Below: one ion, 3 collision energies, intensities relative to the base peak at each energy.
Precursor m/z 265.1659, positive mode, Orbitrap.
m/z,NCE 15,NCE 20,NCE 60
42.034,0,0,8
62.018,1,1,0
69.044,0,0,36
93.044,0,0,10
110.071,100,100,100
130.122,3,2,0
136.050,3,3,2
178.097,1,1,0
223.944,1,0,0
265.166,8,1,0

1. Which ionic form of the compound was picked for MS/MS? [M+H]+
2. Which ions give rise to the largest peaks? 110.071 C5H8N3+; 93.044 C5H5N2+; 69.044 C3H5N2+
3. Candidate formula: C13H20N4O2
4. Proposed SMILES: c1cnc(C)nc1NC(=O)NC(C)C1CCOCC1
